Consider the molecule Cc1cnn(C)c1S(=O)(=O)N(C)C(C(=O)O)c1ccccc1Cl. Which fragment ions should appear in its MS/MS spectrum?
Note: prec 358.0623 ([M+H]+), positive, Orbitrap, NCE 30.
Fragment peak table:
(97.0759 13) (113.0152 3) (141.0101 19) (154.0417 18) (159.0222 7) (169.0051 38) (190.0644 100) (233.9986 2) (312.0566 2) (358.0616 4)
